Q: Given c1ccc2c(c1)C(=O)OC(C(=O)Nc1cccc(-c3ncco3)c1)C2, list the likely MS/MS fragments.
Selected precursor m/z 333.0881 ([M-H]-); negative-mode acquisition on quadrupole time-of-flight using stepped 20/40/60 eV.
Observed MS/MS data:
data = [(103.055,3,"C8H7-"),(117.046,13),(159.057,27,"C9H7N2O-"),(169.041,2,"C10H5N2O-"),(183.056,3,"C11H7N2O-"),(185.035,2,"C10H5N2O2-"),(211.052,5,"C12H7N2O2-"),(247.088,4),(261.104,2,"C17H13N2O-"),(289.098,100,"C18H13N2O2-"),(333.089,5,"C19H13N2O4-")]
Collision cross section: 180.7
